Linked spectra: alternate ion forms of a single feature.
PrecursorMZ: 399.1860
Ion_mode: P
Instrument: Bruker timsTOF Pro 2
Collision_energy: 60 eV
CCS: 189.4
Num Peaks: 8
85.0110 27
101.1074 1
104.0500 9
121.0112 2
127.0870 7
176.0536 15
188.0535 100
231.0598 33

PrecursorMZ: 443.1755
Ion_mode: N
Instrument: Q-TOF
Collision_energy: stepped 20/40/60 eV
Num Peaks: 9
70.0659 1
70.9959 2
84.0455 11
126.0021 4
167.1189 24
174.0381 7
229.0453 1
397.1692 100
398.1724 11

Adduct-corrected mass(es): 398.1787 from 399.1860 as [M+H]+; 398.1773 from 443.1755 as [M+HCOO]-.
Write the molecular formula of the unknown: C21H26N4O2S. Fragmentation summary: from the [M+HCOO]- precursor, 397.1692 C21H25N4O2S-; 174.0381 C10H8NS-; 167.1189 C9H15N2O-; 84.0455 C4H6NO-. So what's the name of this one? 4-cyclopropanecarbonyl-N-[(4-methyl-2-phenyl-1,3-thiazol-5-yl)methyl]-1,4-diazepane-1-carboxamide. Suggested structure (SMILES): Cc1nc(-c2ccccc2)sc1CNC(=O)N1CCCN(C(=O)C2CC2)CC1.
